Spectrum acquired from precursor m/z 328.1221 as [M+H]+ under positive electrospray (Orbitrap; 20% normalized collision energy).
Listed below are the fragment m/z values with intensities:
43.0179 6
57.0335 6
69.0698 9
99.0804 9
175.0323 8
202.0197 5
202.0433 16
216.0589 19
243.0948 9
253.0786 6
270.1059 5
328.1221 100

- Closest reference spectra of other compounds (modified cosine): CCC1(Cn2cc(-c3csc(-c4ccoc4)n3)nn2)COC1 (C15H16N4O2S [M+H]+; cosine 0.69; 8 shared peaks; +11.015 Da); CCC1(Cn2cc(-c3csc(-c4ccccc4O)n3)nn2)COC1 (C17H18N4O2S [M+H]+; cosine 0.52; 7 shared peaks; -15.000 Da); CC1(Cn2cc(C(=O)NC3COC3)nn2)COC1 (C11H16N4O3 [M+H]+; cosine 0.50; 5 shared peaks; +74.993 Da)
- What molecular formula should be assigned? C16H17N5OS
- Major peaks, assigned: 216.0589 C11H10N3S+, 202.0433 C10H8N3S+, 99.0804 C6H11O+
- Structure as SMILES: CCC1(Cn2cc(-c3csc(-c4ccccn4)n3)nn2)COC1
